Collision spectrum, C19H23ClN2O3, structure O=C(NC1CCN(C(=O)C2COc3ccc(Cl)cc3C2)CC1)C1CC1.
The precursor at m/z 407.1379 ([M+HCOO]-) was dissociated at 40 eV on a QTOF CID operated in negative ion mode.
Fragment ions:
m/z (Th)	84.0454	165.0126	165.1044	167.0290	167.1188	193.0061	361.1322
RA	79	67	25	27	1000	256	598
ann	C4H6NO-	C9H6ClO-	-	-	C9H15N2O-	C10H6ClO2-	C19H22ClN2O3-
